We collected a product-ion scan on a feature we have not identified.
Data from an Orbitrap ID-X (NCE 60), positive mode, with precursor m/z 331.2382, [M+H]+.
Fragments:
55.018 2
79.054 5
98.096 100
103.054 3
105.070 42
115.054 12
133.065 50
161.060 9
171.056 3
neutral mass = 330.2307
precursor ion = C20H31N2O2+
fragments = 161.060 C10H9O2+, 133.065 C9H9O+, 115.054 C9H7+, 105.070 C8H9+, 98.096 C6H12N+
formula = C20H30N2O2
rdbe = 7
groups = amide; phenol; tertiary amine; benzene ring; piperidine
smiles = CCN(CC)CC1CCN(C(=O)C2CC2c2cccc(O)c2)CC1
name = rac-3-[(1R,2R)-2-{4-[(diethylamino)methyl]piperidine-1-carbonyl}cyclopropyl]phenol
